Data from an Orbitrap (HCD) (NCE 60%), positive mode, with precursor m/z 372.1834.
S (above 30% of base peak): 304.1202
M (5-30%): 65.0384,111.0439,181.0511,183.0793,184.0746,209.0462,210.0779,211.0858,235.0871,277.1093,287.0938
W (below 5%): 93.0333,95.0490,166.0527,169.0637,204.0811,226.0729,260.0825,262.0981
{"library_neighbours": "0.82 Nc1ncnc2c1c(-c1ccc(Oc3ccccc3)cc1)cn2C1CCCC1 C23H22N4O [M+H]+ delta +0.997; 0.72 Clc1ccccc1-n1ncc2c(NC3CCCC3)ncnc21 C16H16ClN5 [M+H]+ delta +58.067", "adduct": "[M+H]+", "neutral_mass": "371.1746", "formula": "C22H21N5O", "fragments": "304.1202 C17H14N5O+, 287.0938 C17H11N4O+, 277.1093 C16H13N4O+, 260.0825 C16H10N3O+, 210.0779 C11H8N5+, 209.0462 C11H5N4O+, 93.0333 C6H5O+, 65.0384 C5H5+", "smiles": "Nc1ncnc2c1c(-c1ccc(Oc3ccccc3)cc1)nn2C1CCCC1"}
